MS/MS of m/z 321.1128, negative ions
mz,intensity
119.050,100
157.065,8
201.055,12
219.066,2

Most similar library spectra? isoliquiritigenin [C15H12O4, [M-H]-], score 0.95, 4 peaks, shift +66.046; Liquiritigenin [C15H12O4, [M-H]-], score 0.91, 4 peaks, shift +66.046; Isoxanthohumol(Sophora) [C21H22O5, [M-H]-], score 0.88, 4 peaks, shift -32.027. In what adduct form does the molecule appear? [M-H]-. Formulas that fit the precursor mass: C18H20F2OS (-0.7 ppm), C20H18O4 (-1.3 ppm), C13H15FN6O3 (+3.4 ppm), C11H17F3N6S (+4.1 ppm), C14H24Cl2N2O2 (-4.4 ppm); 30 CHNOPSFCl formulas within 5 ppm. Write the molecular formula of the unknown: C20H18O4. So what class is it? Phenylpropanoids and polyketides / Linear 1,3-diarylpropanoids. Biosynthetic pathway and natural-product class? Shikimates and Phenylpropanoids; Flavonoids. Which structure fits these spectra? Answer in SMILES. CC1(C)C=Cc2c(ccc(C(=O)C=Cc3ccc(O)cc3)c2O)O1. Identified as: Isobavachromene. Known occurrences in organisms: Dorstenia poinsettifolia, Dorstenia barteri, Dorstenia mannii, among others. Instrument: Orbitrap ID-X. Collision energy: 45% (normalized).
